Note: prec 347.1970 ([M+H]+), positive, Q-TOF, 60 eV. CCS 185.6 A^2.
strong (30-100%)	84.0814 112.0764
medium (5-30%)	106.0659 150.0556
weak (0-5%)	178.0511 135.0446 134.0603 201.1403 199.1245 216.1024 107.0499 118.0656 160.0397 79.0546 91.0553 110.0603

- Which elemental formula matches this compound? C19H26N2O4
- SMILES: CCC(C)C(=O)N1CCCC(C(=O)Nc2cc(C(=O)O)ccc2C)C1
- Which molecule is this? 4-methyl-3-[1-(2-methylbutanoyl)piperidine-3-amido]benzoic acid
